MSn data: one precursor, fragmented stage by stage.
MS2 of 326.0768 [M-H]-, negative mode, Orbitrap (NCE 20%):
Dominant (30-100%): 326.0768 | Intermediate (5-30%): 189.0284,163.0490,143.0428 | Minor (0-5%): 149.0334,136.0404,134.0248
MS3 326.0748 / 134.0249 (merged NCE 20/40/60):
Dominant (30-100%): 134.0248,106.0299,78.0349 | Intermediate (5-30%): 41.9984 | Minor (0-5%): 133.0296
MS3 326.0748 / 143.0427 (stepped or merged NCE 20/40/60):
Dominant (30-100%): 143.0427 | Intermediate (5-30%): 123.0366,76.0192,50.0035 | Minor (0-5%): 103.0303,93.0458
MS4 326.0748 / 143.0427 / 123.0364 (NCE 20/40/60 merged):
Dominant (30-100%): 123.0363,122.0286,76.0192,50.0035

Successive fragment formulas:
C14H11F3N3O3-, minus C7H7F3N2O gives C7H4NO2-
C14H11F3N3O3-, minus C8H6FNO3 gives C6H5F2N2-, minus FH gives C6H4FN2-
Formula: C14H12F3N3O3
Name: N-(1,3-benzodioxol-5-yl)-2-[5-methyl-3-(trifluoromethyl)-1H-pyrazol-1-yl]acetamide
Smiles: Cc1cc(C(F)(F)F)nn1CC(=O)Nc1ccc2c(c1)OCO2
